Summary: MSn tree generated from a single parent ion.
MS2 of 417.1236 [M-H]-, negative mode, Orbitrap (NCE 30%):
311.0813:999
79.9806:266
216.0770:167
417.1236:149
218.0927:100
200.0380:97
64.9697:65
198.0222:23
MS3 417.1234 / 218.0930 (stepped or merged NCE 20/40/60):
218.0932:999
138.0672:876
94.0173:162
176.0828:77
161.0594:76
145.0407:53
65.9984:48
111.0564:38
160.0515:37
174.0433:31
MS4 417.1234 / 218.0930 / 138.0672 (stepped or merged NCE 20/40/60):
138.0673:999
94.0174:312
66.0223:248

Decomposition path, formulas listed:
C19H21N4O5S-, minus C8H9NO3S gives C11H12N3O2-, minus C5H4O gives C6H8N3O-
1. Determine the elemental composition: C19H22N4O5S
2. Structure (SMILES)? COc1ccccc1CNS(=O)(=O)c1cc(-c2[nH]ncc2C(=O)N(C)C)oc1C
3. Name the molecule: 5-(4-{[(2-METHOXYPHENYL)METHYL]SULFAMOYL}-5-METHYLFURAN-2-YL)-N,N-DIMETHYL-1H-PYRAZOLE-4-CARBOXAMIDE
